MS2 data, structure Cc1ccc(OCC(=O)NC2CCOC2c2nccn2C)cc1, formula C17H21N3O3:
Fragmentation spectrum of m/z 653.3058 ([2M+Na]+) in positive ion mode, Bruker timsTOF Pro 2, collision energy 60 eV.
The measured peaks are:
Big peaks:
338.1473
Mid-size peaks:
118.0514, 190.0960
Small peaks:
108.0424, 133.0391
Collision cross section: 258.3
